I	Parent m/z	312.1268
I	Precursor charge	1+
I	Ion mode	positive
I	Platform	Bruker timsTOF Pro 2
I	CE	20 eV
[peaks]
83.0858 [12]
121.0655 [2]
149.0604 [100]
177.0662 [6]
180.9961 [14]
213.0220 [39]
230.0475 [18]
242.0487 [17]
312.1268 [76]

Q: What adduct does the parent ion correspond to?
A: [M+H-H2O]+
Q: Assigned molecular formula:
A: C15H23NO5S
Q: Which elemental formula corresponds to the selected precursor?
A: C15H22NO4S+
Q: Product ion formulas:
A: 230.0475 C9H12NO4S+; 213.0220 C9H9O4S+; 180.9961 C8H5O3S+; 149.0604 C9H9O2+; 83.0858 C6H11+
Q: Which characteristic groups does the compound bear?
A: ester, alcohol, methoxy, sulfonamide, benzene ring
Q: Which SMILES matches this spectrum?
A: COC(=O)c1cccc(S(=O)(=O)NC(C)(C)C(C)(C)O)c1C
